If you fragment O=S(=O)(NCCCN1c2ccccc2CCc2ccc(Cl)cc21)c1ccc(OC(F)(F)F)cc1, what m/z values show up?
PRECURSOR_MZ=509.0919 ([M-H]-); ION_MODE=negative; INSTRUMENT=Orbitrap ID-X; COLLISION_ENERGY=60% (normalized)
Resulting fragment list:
64.9697 3 HO2S-
84.9902 15 CF3O-
224.9833 10
228.0580 100 C14H11ClN-
239.9943 3 C7H5F3NO3S-
